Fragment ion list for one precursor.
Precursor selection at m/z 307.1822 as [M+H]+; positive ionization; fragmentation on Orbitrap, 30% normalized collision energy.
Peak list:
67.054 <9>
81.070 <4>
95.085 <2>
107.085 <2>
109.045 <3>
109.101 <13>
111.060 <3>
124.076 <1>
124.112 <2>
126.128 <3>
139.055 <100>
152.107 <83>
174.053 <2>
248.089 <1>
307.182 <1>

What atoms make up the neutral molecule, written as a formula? C17H23FN2O2
Enter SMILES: COc1ccc(F)cc1CNC(=O)N1CCC2(CCC2)CC1
